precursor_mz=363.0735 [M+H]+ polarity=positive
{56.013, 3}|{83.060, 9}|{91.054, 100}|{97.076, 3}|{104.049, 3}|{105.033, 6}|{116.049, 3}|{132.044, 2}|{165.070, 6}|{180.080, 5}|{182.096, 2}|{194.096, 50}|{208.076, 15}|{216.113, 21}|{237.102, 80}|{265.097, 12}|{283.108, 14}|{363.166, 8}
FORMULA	C16H15N2O6P
FRAGMENTS	283.108 C16H15N2O3+, 265.097 C16H13N2O2+, 237.102 C15H13N2O+, 208.076 C14H10NO+, 194.096 C14H12N+, 180.080 C13H10N+, 165.070 C13H9+, 91.054 C7H7+
NEUTRAL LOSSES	HO3P (metaphosphoric acid) to 283.108; H3O4P (phosphoric acid) to 265.097
CLASS	Benzene and substituted derivatives / Diphenylmethanes
GROUPS	imide; phosphate; urea; benzene ring
SMILES	N1C(=O)N(COP(=O)(O)O)C(=O)C1(c1ccccc1)c1ccccc1
NAME	Fosphenytoin
INSTRUMENT	Orbitrap ID-X
COLLISION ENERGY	merged NCE 15/20/60
